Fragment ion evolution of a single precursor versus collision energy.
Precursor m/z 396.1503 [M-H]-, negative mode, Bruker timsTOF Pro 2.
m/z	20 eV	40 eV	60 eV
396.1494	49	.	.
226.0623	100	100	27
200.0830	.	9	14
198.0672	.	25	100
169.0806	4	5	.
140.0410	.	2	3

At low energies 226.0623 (C12H8N3O2-) dominates the spectrum; 198.0672 (C11H8N3O-) does so at high energies.
Q: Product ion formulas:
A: 226.0623 C12H8N3O2-, 200.0830 C11H10N3O-, 198.0672 C11H8N3O-
Q: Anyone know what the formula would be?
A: C20H23N5O2S
Q: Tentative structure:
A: CCCc1nc(NC(=O)Cc2c(C)nc(-c3cccnc3)[nH]c2=O)sc1CC
